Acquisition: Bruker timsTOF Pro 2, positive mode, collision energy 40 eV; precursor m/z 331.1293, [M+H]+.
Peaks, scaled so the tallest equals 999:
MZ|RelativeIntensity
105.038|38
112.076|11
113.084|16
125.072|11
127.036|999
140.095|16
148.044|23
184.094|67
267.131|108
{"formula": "C15H20F2N2O2S", "smiles": "CC(CS(C)=O)NC(=O)N(Cc1c(F)cccc1F)C1CC1"}
